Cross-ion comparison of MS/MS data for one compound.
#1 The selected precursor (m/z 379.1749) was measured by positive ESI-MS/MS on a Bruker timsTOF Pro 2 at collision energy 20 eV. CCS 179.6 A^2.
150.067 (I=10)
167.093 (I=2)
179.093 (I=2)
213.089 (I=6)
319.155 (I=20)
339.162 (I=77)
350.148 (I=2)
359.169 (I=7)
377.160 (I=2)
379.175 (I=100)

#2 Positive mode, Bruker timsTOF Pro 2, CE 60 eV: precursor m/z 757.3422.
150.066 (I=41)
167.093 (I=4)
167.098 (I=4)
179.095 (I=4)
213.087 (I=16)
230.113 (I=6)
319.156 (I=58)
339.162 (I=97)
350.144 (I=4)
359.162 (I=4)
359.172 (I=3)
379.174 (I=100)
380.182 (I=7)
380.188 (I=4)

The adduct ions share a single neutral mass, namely 378.1676 from 379.1749 as [M+H]+; 378.1675 from 757.3422 as [2M+H]+.
Deduce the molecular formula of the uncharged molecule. C19H21F3N4O
Fragment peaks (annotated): from the [M+H]+ precursor, 359.169 C19H21F2N4O+; 339.162 C19H20FN4O+; 319.155 C19H19N4O+; 213.089 C12H12F3+; 150.067 C7H8N3O+
Candidate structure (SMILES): CC1(c2ccc(C(F)(F)F)cc2)CCCN1C(=O)c1[nH]nc2c1CNCC2
Chemical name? 2-methyl-1-{2H,4H,5H,6H,7H-pyrazolo[4,3-c]pyridine-3-carbonyl}-2-[4-(trifluoromethyl)phenyl]pyrrolidine
